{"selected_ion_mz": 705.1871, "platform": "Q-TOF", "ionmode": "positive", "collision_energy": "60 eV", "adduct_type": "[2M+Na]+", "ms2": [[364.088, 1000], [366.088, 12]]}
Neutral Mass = 341.0987
Formula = C15H14F3N3O3
